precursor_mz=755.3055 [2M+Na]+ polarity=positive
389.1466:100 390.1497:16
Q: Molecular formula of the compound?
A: C21H22N2O4
Q: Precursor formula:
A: C42H44N4NaO8+
Q: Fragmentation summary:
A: 389.1466 C21H22N2NaO4+
Q: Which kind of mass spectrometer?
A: Bruker timsTOF Pro 2
Q: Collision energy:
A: 20 eV
Q: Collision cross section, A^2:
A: 271.6
